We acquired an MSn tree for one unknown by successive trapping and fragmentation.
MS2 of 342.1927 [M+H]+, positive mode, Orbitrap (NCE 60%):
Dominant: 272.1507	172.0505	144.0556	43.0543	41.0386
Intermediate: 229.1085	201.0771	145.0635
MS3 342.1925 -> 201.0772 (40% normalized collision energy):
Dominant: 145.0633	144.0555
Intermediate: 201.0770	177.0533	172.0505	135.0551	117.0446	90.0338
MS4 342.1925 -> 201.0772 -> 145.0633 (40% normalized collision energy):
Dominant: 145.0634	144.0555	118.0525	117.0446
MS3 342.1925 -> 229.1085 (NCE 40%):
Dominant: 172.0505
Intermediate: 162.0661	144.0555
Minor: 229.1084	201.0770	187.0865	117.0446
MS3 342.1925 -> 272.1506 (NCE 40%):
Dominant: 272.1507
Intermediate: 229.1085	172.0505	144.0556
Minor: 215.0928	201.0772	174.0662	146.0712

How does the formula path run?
C18H24N5O2+ -(C8H15NO)-> C10H9N4O+ -(C2H2NO)-> C8H7N3+
C18H24N5O2+ -(C6H11NO)-> C12H13N4O+
C18H24N5O2+ -(C4H6O)-> C14H18N5O+
Question: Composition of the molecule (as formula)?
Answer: C18H23N5O2
Question: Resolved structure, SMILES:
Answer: CC(C)C(=O)N1CCCN(C(=O)c2ccnc(-n3ccnc3)c2)CC1
